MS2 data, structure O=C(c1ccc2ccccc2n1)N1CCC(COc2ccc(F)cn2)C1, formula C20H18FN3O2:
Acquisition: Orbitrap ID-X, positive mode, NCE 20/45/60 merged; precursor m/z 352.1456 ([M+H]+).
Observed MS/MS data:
128.0492|0.13;146.0598|1.00;174.0550|0.12;185.0709|0.03;239.1179|0.15;352.1456|0.73
